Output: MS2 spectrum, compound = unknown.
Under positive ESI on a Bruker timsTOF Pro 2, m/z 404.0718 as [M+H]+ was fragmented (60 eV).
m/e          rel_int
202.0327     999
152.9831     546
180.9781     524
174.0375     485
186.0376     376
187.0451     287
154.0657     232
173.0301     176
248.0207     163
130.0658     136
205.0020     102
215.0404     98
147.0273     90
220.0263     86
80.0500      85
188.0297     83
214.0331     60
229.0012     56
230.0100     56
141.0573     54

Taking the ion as [M+H]+, the neutral mass is 404.0718 - 1.0073 = 403.0645 Da.
Of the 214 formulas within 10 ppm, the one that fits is C16H16F3N3O2S2 (+2.3 ppm, RDBE 9).
Peak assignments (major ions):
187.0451 C11H9NS+, loss of C5H8F3N2O2S
186.0376 C11H8NS+, loss of C5H9F3N2O2S
180.9781 C8H5OS2+, loss of C8H12F3N3O
174.0375 C10H8NS+, loss of C6H9F3N2O2S
152.9831 C7H5S2+, loss of C9H12F3N3O2
The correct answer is 2-{[2-(1H-pyrrol-1-yl)-4H,5H,7H-thieno[2,3-c]thiopyran-3-yl]formamido}-N-(2,2,2-trifluoroethyl)acetamide, C16H16F3N3O2S2, SMILES O=C(CNC(=O)c1c(-n2cccc2)sc2c1CCSC2)NCC(F)(F)F.
